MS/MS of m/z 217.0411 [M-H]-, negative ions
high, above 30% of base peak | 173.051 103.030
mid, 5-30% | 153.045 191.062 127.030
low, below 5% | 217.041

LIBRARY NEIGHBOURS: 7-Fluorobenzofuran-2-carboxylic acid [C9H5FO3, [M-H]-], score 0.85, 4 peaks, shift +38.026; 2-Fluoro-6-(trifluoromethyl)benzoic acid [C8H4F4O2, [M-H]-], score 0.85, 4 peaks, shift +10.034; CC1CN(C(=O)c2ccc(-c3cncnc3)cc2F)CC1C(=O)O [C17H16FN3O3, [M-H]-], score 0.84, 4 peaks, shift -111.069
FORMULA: C11H7FN2O2
PRECURSOR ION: C11H6FN2O2-
FRAGMENTS: 173.051 C10H6FN2-, 153.045 C10H5N2-
RDBE: 9
SMILES: O=C(O)c1ccc(-c2cncnc2)cc1F
INSTRUMENT: Orbitrap ID-X
COLLISION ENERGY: merged NCE 15/20/60
